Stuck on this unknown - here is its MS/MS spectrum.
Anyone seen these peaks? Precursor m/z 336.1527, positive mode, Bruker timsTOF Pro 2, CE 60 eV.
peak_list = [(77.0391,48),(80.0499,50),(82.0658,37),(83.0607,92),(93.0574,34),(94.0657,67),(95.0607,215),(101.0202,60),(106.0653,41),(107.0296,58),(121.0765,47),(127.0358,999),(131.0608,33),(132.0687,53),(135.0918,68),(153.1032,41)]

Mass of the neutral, [M+H]+ basis: 336.1527 - 1.0073 = 335.1454 Da
Taking C17H19F2N3O2 from the 45 candidates at 10 ppm (+2.7 ppm error, RDBE 9).
Identify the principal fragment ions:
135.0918 C8H11N2+, loss of C9H9F2NO2
132.0687 C8H8N2+, loss of C9H12F2NO2
127.0358 C7H5F2+, loss of C10H15N3O2
107.0296 C7H4F+, loss of C10H16FN3O2
95.0607 C5H7N2+, loss of C12H13F2NO2
94.0657 C6H8N+, loss of C11H12F2N2O2
83.0607 C4H7N2+, loss of C13H13F2NO2
So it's Cn1cc(C2CN(C(=O)Cc3cc(F)ccc3F)CC2CO)cn1, which fits C17H19F2N3O2.
